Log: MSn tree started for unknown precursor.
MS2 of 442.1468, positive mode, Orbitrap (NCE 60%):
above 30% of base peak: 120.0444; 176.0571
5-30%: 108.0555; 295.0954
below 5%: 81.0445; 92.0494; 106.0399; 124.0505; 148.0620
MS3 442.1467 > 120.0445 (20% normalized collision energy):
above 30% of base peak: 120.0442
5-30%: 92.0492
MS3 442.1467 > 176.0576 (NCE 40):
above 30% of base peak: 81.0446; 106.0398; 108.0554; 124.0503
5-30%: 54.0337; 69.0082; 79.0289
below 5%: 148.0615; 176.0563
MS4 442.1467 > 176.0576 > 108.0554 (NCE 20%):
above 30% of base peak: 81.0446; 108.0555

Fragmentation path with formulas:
C19H20N7O6+ -(C12H14N6O5)-> C7H6NO+
C19H20N7O6+ -(C12H14N2O5)-> C7H6N5O+
{"adduct": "[M+H]+", "formula": "C19H19N7O6", "class": "Organic acids and derivatives > Carboxylic acids and derivatives > Amino acids, peptides, and analogues", "smiles": "Nc1nc(=O)c2nc(CNc3ccc(C(=O)NC(CCC(=O)O)C(=O)O)cc3)cnc2[nH]1", "name": "2-((4-((2-Amino-4-Oxo-1H-Pteridin-6-Yl)Methylamino)Benzoyl)Amino)Pentanedioic Acid"}
